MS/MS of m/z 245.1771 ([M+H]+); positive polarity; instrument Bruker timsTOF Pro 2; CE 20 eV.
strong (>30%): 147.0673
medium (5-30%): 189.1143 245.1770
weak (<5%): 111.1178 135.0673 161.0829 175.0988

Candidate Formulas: C11H21FN4O (-0.5 ppm), C13H25ClN2 (-3.3 ppm), C14H20N4 (+4.2 ppm), C11H24N4S (-9.6 ppm); 5 CHNOPSFCl formulas within 10 ppm
Formula: C14H20N4
Precursor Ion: C14H21N4+
Smiles: Cc1cc(C#N)nc(N2CC(C)(C)C2C(C)C)n1
